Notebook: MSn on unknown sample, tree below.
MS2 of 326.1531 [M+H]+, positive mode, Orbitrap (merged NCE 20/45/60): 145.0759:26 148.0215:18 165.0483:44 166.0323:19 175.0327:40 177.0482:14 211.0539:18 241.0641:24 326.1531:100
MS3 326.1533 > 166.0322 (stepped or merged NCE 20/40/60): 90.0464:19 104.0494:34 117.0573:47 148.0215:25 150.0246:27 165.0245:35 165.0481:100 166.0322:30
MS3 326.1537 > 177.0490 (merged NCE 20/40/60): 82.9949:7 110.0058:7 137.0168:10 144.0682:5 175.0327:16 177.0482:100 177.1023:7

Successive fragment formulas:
C15H24N3O3S+ -(C6H15NO3)-> C9H9N2S+
- Give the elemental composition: C15H23N3O3S
- Structure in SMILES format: O=S(=O)(c1cccnc1N1CCC(CO)C1)N1CCCCC1
